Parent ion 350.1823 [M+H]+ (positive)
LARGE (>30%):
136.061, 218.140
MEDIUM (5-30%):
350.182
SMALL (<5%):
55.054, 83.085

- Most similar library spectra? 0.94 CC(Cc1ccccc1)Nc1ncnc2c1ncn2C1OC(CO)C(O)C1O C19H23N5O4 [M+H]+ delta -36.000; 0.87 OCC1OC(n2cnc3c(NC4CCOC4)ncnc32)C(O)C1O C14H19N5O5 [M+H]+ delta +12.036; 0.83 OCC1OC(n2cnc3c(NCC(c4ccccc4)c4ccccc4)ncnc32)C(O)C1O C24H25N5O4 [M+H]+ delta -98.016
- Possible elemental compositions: C16H23N5O4 (+0.1 ppm), C12H27F3N3O3P (+2.3 ppm), C11H26F3N5O2S (-2.6 ppm), C19H22F3N3 (-4.5 ppm), C14H28N3O5P (-4.7 ppm); 18 CHNOPSFCl formulas within 5 ppm
- Provide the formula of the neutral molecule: C16H23N5O4
- Determine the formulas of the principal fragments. 218.140 C11H16N5+; 136.061 C5H6N5+; 83.085 C6H11+; 55.054 C4H7+
- What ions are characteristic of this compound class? 136.061 = protonated adenine
- How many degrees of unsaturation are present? 8
- Any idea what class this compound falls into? Nucleosides, nucleotides, and analogues > Purine nucleosides
- SMILES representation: OCC1OC(n2cnc3c(NC4CCCCC4)ncnc32)C(O)C1O
- Any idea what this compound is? N6-Cyclohexyladenosine
- Which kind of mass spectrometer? Orbitrap ID-X
- Collision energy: NCE 20/30/60 merged
